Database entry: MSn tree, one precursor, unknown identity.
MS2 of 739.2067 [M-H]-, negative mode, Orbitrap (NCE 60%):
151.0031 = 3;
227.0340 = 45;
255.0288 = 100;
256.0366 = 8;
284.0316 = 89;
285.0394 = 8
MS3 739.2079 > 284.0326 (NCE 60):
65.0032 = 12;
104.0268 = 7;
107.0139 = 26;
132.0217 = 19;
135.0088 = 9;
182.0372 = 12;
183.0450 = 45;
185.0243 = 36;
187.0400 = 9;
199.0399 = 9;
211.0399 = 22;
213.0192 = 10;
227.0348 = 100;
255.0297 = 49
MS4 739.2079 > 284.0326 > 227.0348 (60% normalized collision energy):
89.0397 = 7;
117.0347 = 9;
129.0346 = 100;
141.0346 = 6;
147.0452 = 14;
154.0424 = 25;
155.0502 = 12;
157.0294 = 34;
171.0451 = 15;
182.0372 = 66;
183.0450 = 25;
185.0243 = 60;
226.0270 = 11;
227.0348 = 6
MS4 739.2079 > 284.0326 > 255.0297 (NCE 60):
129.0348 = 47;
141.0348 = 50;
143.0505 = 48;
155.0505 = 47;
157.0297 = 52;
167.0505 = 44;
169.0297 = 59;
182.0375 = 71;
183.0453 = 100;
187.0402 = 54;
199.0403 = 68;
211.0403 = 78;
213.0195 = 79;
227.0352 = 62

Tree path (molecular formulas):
C33H39O19- -(C18H31O13)-> C15H8O6- -(CHO)-> C14H7O5-
1. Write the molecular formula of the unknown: C33H40O19
2. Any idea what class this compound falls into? Phenylpropanoids and polyketides > Flavonoids > Flavonoid glycosides
3. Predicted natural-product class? Shikimates and Phenylpropanoids / Flavonoids
4. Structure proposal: O=c1c(OC2OC(COC3OC(C)C(O)C(O)C3O)C(O)C(O)C2OC2OC(C)C(O)C(O)C2O)c(-c2ccc(O)cc2)oc2cc(O)cc(O)c12
5. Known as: Clitorin
